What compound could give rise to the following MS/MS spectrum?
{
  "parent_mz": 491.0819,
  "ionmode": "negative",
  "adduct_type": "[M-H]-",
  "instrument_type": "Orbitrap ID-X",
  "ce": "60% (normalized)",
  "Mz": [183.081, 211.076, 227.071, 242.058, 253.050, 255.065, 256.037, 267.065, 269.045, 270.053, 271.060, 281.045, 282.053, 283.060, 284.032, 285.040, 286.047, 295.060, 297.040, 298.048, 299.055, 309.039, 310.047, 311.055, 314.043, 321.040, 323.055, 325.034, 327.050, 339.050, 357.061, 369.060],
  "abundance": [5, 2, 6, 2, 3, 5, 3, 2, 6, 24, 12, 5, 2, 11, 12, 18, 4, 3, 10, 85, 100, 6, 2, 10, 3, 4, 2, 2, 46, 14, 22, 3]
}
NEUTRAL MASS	492.0904
FORMULA	C22H20O13
RDBE	13
GROUPS	carboxylic acid, ketone, phenol, alcohol, benzene ring
SMILES	O=C(O)c1c(O)cc2c(c1C)C(=O)c1c(O)c(C3OC(CO)C(O)C(O)C3O)c(O)c(O)c1C2=O
NAME	Carminic acid
